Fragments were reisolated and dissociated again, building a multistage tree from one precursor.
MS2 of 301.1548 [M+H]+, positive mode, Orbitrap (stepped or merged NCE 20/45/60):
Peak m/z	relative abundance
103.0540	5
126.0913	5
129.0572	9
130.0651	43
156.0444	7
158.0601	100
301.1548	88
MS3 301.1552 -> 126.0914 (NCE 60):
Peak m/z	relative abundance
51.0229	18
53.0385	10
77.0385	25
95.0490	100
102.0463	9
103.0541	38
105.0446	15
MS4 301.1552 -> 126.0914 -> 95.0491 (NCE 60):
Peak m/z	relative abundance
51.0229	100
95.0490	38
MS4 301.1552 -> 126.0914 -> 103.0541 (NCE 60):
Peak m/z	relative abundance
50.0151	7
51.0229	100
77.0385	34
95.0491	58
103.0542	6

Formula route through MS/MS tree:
C17H21N2O3+ -(C10H9NO2)-> C7H12NO+ -(CH5N)-> C6H7O+
{"formula": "C17H20N2O3", "smiles": "c1ccc2cnccc2c1C(=O)N1CCC(O)(COC)CC1"}
